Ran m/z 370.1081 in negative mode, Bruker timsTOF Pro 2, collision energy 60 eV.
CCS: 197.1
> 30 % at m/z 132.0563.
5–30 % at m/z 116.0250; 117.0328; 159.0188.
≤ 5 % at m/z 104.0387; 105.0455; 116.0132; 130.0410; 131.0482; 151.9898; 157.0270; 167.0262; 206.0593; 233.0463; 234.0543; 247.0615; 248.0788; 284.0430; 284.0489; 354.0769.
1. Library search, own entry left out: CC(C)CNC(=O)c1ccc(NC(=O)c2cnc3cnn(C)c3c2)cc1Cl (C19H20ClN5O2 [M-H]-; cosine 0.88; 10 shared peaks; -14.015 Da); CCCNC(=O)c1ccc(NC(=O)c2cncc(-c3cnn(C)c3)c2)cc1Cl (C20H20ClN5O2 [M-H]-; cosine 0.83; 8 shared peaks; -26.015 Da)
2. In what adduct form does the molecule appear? [M-H]-
3. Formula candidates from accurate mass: C18H18ClN5O2 (+1.3 ppm), C14H26ClNO6S (-4.2 ppm), C21H14FN5O (-7.7 ppm), C12H17N7O7 (-9.6 ppm); 106 CHNOPSFCl formulas within 10 ppm
4. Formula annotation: C18H18ClN5O2
5. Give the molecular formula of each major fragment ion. 159.0188 C8H3N2O2-, 132.0563 C7H6N3-, 130.0410 C7H4N3-, 116.0250 C6H2N3-, 116.0132 C7H2NO-
6. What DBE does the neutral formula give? 12
7. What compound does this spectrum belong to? N-[3-chloro-4-(propylcarbamoyl)phenyl]-1-methyl-1H-pyrazolo[4,3-b]pyridine-6-carboxamide
8. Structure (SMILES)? CCCNC(=O)c1ccc(NC(=O)c2cnc3cnn(C)c3c2)cc1Cl
